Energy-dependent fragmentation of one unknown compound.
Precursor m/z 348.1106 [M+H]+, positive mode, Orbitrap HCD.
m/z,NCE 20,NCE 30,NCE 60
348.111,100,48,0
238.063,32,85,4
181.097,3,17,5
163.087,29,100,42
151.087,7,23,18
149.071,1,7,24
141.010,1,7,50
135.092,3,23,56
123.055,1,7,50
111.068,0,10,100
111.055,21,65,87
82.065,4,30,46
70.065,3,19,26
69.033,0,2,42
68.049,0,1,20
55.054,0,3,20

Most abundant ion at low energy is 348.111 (C17H19ClN3O3+); at high energy it is 111.068 (C6H9NO+).
{"fragments": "238.063 C12H13ClNO2+, 163.087 C9H11N2O+, 151.087 C8H11N2O+, 149.071 C8H9N2O+, 141.010 C7H6ClO+, 135.092 C8H11N2+, 123.055 C6H7N2O+, 111.068 C6H9NO+", "formula": "C17H18ClN3O3", "smiles": "Cc1ccc(=O)n(CC2CN(C(=O)COc3cccc(Cl)c3)C2)n1"}
